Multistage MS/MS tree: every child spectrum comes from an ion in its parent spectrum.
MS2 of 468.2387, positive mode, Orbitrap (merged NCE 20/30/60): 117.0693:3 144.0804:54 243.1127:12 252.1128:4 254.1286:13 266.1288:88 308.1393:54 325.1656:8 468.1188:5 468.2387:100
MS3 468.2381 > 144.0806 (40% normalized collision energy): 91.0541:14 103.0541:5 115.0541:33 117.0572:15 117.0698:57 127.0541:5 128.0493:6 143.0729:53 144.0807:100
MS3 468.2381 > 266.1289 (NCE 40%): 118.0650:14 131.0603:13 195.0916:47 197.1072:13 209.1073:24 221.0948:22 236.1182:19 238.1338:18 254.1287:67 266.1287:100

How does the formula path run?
C28H30N5O2+ -(C18H20N4O2)-> C10H10N+
C28H30N5O2+ -(C12H14N2O)-> C16H16N3O+
Q: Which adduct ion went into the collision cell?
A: [M+H]+
Q: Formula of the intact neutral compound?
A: C28H29N5O2
Q: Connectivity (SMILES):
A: COc1nc2c(c(C)nn2-c2ccccc2)c(C)c1CCC(=O)NCCc1c[nH]c2ccccc12
Q: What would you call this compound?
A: N-[2-(1H-INDOL-3-YL)ETHYL]-3-{6-METHOXY-3,4-DIMETHYL-1-PHENYL-1H-PYRAZOLO[3,4-B]PYRIDIN-5-YL}PROPANAMIDE
